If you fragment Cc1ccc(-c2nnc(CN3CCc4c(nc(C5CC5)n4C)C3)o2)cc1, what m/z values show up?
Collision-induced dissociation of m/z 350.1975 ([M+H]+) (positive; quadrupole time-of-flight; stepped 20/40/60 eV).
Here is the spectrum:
119.0497 (9), 133.0767 (3, C8H9N2+), 134.0842 (8, C8H10N2+), 149.1078 (100, C9H13N2+), 161.1077 (11, C10H13N2+), 173.0713 (3, C10H9N2O+), 190.1342 (41, C11H16N3+), 350.1986 (52, C20H24N5O+)
